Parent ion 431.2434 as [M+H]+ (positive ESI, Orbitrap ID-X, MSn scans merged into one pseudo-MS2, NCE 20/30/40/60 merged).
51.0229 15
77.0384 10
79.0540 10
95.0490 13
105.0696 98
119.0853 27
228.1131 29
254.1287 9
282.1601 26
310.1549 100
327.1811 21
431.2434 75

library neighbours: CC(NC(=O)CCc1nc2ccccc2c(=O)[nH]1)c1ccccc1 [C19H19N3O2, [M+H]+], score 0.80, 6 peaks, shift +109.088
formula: C26H30N4O2
precursor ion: C26H31N4O2+
fragments: 327.1811 C18H23N4O2+, 310.1549 C18H20N3O2+, 282.1601 C17H20N3O+, 228.1131 C13H14N3O+, 105.0696 C8H9+, 95.0490 C6H7O+, 77.0384 C6H5+, 51.0229 C4H3+
diagnostic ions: 77.0384 = phenyl
smiles: c1cccc(C(C)NC(=O)C2CCN(c3nccnc3Oc3ccc(CC)cc3)CC2)c1
